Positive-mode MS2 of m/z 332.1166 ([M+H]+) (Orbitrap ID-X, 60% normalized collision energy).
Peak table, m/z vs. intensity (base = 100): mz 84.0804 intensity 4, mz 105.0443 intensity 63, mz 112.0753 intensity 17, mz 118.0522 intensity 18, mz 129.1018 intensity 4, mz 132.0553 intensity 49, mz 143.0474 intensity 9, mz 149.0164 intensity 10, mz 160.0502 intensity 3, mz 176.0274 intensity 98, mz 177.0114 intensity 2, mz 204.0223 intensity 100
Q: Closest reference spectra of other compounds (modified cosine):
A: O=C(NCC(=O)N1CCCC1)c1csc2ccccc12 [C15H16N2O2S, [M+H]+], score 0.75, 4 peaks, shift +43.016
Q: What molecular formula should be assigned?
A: C15H17N5O2S
Q: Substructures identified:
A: amide; pyridine; piperidine
Q: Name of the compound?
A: 1-[4-AMINO-3-(PYRIDIN-2-YL)-1,2-THIAZOLE-5-CARBONYL]PIPERIDINE-4-CARBOXAMIDE
Q: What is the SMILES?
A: NC(=O)C1CCN(C(=O)c2snc(-c3ccccn3)c2N)CC1
